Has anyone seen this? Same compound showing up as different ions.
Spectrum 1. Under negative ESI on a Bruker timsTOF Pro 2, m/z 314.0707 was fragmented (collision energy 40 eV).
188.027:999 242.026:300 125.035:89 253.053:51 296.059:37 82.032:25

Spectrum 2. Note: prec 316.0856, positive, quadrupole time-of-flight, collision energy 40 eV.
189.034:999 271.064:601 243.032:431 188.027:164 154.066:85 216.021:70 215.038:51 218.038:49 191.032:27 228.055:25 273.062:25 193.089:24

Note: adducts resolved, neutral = 315.0780 from 314.0707 as [M-H]-; 315.0783 from 316.0856 as [M+H]+.
{"formula": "C16H14ClN3O2", "fragments": "from the [M-H]- precursor, 296.059 C16H11ClN3O-, 253.053 C15H10ClN2-, 188.027 C11H7ClN-, 125.035 C5H5N2O2-", "smiles": "NC(=O)C1(NC(=O)c2cncc(-c3ccc(Cl)cc3)c2)CC1"}
